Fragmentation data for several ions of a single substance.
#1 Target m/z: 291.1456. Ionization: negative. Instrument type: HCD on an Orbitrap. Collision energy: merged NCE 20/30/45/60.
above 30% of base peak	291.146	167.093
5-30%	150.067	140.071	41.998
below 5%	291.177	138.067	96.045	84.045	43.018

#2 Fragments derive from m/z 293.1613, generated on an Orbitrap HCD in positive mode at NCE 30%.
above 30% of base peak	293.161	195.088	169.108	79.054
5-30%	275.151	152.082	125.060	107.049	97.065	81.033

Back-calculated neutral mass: 292.1529 from 291.1456 as [M-H]-, 292.1540 from 293.1613 as [M+H]+.
Question: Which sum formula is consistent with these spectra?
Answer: C14H20N4O3
Question: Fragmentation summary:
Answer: from the [M-H]- precursor, 167.093 C7H11N4O-; 150.067 C7H8N3O-; 140.071 C7H10NO2-; 138.067 C6H8N3O-; 41.998 CNO-
Question: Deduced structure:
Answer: C1CC(c2n[nH]c(=O)[nH]2)CCN1C(=O)C1CC2CCC1O2
Question: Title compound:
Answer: 5-{1-[(1S,2R,4R)-7-oxabicyclo[2.2.1]heptane-2-carbonyl]piperidin-4-yl}-2,3-dihydro-1H-1,2,4-triazol-3-one
